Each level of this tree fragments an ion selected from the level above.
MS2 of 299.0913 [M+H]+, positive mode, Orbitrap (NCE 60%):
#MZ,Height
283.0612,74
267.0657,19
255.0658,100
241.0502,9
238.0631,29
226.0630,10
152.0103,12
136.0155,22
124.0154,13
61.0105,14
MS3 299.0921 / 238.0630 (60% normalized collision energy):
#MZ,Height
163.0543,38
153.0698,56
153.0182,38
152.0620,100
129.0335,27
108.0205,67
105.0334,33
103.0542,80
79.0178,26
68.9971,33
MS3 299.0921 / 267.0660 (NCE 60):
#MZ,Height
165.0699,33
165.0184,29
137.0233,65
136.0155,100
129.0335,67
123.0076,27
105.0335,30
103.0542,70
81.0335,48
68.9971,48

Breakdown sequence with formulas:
C17H15O5+, minus C2H5O2 gives C15H10O3+
C17H15O5+, minus CH4O gives C16H11O4+
What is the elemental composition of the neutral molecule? C17H14O5
Chemical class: O-methylated flavonoids
State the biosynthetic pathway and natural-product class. Shikimates and Phenylpropanoids > Flavonoids
Proposed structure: c1(-c2ccccc2)cc(=O)c2c(O)cc(OC)c(OC)c2o1
So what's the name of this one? Moslosooflavone
